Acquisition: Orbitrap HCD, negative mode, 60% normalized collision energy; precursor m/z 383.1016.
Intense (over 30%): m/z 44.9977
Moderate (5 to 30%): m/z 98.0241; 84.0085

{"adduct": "[M+HCOO]-", "candidate_formulas": "C16H19ClN2O4 (+0.2 ppm), C16H25Cl2FS (-1.2 ppm), C12H23ClF3O3P (+2.5 ppm), C8H17F3N4O7 (-4.5 ppm), C14H24ClO5P (-4.7 ppm); 40 CHNOPSFCl formulas within 5 ppm", "formula": "C16H19ClN2O4", "smiles": "COC(C)(CNC(=O)CN1C(=O)CCC1=O)c1cccc(Cl)c1"}
